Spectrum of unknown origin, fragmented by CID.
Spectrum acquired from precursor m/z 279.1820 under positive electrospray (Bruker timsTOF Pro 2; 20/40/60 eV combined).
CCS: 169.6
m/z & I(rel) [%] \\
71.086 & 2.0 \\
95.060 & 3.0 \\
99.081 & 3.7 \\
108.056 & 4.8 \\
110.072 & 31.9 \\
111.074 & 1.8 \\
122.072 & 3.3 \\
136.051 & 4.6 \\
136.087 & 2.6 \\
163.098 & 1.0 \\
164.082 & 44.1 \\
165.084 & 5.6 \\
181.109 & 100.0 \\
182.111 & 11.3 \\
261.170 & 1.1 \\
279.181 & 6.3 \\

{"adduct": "[M+H]+", "formula": "C14H22N4O2", "groups": "amide; lactam; pyrazole", "smiles": "Cn1cc(N2CCC(NC(=O)CC(C)(C)C)C2=O)cn1", "name": "3,3-dimethyl-N-[1-(1-methyl-1H-pyrazol-4-yl)-2-oxopyrrolidin-3-yl]butanamide"}
